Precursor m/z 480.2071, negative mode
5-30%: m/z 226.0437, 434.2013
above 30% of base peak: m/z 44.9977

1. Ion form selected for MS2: [M+HCOO]-
2. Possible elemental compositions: C24H29N5OS (-0.9 ppm), C17H31F5N3O2P (+3.4 ppm), C16H33F3N3O5P (-4.8 ppm); 59 CHNOPSFCl formulas within 5 ppm
3. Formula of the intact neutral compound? C24H29N5OS
4. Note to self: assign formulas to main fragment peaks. 434.2013 C24H28N5OS-, 226.0437 C12H8N3S-
5. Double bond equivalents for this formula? 13
6. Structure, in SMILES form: CN1CCC(NC(=O)C2CCN(c3nc4ccc(-c5ccccc5)nc4s3)CC2)CC1
7. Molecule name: N-(1-METHYLPIPERIDIN-4-YL)-1-{5-PHENYL-[1,3]THIAZOLO[5,4-B]PYRIDIN-2-YL}PIPERIDINE-4-CARBOXAMIDE
8. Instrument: Orbitrap ID-X
9. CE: stepped or merged NCE 15/20/60
